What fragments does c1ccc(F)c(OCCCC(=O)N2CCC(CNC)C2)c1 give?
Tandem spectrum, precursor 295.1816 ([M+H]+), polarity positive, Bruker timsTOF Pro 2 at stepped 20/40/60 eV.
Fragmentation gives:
295.182:100 183.150:47 84.081:36 115.123:34 125.040:6 69.034:5 181.066:4 113.108:3 139.056:3 98.097:2 71.049:2 95.029:2
Collision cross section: 161.2
